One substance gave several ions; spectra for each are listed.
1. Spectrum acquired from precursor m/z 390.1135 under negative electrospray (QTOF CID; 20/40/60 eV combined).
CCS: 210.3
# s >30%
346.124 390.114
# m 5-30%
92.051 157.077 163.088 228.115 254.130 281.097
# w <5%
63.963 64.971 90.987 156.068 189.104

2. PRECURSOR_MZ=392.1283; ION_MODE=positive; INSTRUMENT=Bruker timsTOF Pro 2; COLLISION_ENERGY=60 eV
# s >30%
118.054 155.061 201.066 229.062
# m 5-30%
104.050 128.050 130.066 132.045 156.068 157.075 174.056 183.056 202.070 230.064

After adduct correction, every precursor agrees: 391.1208 from 390.1135 as [M-H]-; 391.1210 from 392.1283 as [M+H]+.
{"formula": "C18H21N3O5S", "fragments": "from the [M-H]- precursor, 346.124 C17H20N3O3S-, 254.130 C15H16N3O-, 228.115 C13H14N3O-, 157.077 C10H9N2-, 92.051 C6H6N-", "smiles": "c1(-n2ncc(C(=O)O)c2C)ccc(C(=O)N(CC)C2CCS(=O)(=O)C2)cc1"}
